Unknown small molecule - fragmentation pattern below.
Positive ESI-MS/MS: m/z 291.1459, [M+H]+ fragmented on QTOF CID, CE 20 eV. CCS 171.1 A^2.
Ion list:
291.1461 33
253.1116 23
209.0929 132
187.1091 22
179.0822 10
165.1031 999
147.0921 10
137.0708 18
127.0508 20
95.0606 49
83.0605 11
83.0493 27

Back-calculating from [M+H]+, 291.1459 - 1.0073 yields a neutral mass of 290.1386 Da.
Against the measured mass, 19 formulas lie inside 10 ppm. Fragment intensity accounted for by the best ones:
C11H19FN4O4 -1.4 ppm, 87%
C14H18N4O3 +2.5 ppm, 98%
C12H23N2O4P -3.2 ppm, 87%
C9H19ClN8O +5.5 ppm, 96%
C8H19N8O2P +6.1 ppm, 98%
Tie-break: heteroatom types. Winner C14H18N4O3 (+2.5 ppm, RDBE 8); runner-up C8H19N8O2P needs more element kinds.
Main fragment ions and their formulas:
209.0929 C10H13N2O3+, loss of C4H6N2
165.1031 C9H13N2O+, loss of C5H6N2O2
95.0606 C5H7N2+, loss of C9H12N2O3
Bond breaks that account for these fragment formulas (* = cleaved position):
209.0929 *C1OCCCC1NC(=O)c1cc(C)no1
165.1031 *C1CCCOC1c1cnn(C)c1
95.0606 *C(*)c1cnn(C)c1
Compound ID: 3-methyl-N-[(2R,3S)-2-(1-methyl-1H-pyrazol-4-yl)oxan-3-yl]-1,2-oxazole-5-carboxamide; molecular formula C14H18N4O3; SMILES Cc1cc(C(=O)NC2CCCOC2c2cnn(C)c2)on1
